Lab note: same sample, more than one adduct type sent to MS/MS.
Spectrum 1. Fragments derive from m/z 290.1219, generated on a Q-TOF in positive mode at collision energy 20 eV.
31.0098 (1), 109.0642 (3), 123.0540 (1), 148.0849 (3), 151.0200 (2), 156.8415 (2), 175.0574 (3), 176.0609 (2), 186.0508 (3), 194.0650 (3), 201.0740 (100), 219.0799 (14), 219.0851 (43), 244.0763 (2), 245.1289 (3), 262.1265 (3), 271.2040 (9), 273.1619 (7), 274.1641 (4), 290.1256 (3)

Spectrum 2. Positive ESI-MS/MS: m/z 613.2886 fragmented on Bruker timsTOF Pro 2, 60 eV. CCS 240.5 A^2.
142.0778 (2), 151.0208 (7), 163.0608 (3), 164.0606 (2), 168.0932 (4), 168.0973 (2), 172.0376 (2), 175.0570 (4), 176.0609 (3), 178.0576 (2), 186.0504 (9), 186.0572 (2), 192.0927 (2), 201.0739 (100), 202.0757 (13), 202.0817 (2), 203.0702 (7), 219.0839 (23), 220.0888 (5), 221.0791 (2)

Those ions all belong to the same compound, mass 306.1412 from 290.1219 as [M+H-NH3]+, 306.1407 from 613.2886 as [2M+H]+.
Formula	C16H22N2O2S
Fragments	from the [2M+H]+ precursor, 219.0839 C13H15OS+; 201.0739 C13H13S+; 175.0570 C11H11S+; 151.0208 C8H7OS+
Smiles	Cc1ccc(SC2CCCC2)c(C(=O)NC(C)C(N)=O)c1
